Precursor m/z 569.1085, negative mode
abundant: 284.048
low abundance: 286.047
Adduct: [2M-H]-
Formula: C13H13ClFNO3
Precursor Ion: C26H25Cl2F2N2O6-
Rdbe: 7
Instrument: Bruker timsTOF Pro 2
Collision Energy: 20 eV
Ccs: 225.2
